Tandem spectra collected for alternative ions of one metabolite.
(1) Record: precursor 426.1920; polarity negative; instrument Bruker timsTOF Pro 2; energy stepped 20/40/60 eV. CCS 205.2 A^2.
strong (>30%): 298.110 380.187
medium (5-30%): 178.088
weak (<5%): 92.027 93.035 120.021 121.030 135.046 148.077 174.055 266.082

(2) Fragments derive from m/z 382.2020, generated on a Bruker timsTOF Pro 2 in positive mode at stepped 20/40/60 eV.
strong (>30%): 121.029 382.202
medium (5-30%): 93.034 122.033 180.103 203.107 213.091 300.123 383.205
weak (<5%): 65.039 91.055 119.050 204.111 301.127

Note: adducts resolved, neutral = 381.1938 from 426.1920 as [M+HCOO]-; 381.1947 from 382.2020 as [M+H]+.
- Molecular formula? C23H27NO4
- Annotate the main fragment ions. from the [M+H]+ precursor, 300.123 C17H18NO4+; 203.107 C13H15O2+; 180.103 C10H14NO2+; 121.029 C7H5O2+; 93.034 C6H5O+
- Proposed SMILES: O=C(c1ccc(OC2CCCCC2)cc1)N1CCOC(c2cccc(O)c2)C1
